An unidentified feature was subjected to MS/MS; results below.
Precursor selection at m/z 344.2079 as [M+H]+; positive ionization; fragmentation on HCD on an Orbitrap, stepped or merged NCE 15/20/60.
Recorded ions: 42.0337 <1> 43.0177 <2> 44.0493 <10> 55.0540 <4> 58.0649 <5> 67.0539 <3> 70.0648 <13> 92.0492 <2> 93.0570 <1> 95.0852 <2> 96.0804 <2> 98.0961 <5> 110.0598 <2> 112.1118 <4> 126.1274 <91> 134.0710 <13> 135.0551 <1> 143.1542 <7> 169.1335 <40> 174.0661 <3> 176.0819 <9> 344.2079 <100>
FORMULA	C18H25N5O2
SMILES	Cc1nc(-c2cccc(NC(=O)NCCC3CCN(C)CC3)c2)no1
